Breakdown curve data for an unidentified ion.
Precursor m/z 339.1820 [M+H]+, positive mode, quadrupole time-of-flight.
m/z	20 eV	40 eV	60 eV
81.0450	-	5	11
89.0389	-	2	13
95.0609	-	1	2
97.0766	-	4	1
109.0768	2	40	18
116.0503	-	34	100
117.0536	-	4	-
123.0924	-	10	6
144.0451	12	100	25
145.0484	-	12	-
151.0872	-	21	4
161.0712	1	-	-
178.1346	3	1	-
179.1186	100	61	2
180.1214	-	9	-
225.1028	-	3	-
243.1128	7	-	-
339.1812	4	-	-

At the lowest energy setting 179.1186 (C10H15N2O+) is the base peak; at the highest, 116.0503 (C8H6N+) is.
Peak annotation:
179.1186 C10H15N2O+; 151.0872 C8H11N2O+; 144.0451 C9H6NO+; 123.0924 C7H11N2+; 116.0503 C8H6N+; 109.0768 C6H9N2+; 81.0450 C4H5N2+
What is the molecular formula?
C19H22N4O2
Resolved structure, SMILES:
CCn1cc(C2OCCCC2NC(=O)c2cccc3cc[nH]c23)cn1
